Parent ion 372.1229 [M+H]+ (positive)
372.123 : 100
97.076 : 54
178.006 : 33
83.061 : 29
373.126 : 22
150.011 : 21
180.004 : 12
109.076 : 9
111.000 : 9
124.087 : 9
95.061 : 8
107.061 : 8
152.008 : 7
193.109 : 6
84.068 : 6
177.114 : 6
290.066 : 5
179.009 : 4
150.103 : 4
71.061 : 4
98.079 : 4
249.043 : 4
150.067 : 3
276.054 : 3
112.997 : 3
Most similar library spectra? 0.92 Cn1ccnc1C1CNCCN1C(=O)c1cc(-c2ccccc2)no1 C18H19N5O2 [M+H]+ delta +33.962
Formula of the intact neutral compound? C18H18ClN5O2
Identify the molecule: 1-[3-(3-chlorophenyl)-1,2-oxazole-5-carbonyl]-2-(1-methyl-1H-imidazol-2-yl)piperazine
SMILES: Cn1ccnc1C1CNCCN1C(=O)c1cc(-c2cccc(Cl)c2)no1
Instrument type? Bruker timsTOF Pro 2
CE: stepped 20/40/60 eV
CCS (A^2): 195.6
